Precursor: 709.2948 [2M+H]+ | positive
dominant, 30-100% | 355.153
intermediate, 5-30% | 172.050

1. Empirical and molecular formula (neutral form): C17H18N6O3
2. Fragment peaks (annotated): 172.050 C9H6N3O+
3. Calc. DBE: 12
4. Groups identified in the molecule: amide; benzene ring; morpholine
5. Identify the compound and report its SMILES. Cc1noc(C2C(C)OCCN2C(=O)c2cccc(-c3ncn[nH]3)c2)n1
6. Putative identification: (2R,3S)-2-methyl-3-(3-methyl-1,2,4-oxadiazol-5-yl)-4-[3-(1H-1,2,4-triazol-5-yl)benzoyl]morpholine
7. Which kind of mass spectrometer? Bruker timsTOF Pro 2
8. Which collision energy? 20 eV
9. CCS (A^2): 259.5
